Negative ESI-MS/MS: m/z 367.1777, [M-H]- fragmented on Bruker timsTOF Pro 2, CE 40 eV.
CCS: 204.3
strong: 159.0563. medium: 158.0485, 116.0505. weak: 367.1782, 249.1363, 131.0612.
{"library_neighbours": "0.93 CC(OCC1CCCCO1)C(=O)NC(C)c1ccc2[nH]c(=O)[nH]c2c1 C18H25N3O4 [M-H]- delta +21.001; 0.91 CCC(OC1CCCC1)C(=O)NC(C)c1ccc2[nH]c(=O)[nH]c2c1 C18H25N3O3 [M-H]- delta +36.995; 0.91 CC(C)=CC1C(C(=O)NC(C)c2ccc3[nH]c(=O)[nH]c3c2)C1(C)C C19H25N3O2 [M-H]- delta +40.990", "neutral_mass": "368.1848", "formula": "C20H24N4O3", "smiles": "C(=O)(N1CCCC1)N1CCC(C(=O)Nc2nc(-c3ccccc3)co2)CC1", "name": "N-(4-phenyl-1,3-oxazol-2-yl)-1-(pyrrolidine-1-carbonyl)piperidine-4-carboxamide"}
